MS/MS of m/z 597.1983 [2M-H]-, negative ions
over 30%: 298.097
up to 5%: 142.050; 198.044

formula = C13H18ClN3O3
fragments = 298.097 C13H17ClN3O3-, 198.044 C8H9ClN3O-
smiles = CC(C)c1ncc(Cl)c(C(=O)NCC(C)(C)C(=O)O)n1
instrument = Bruker timsTOF Pro 2
collision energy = 40 eV
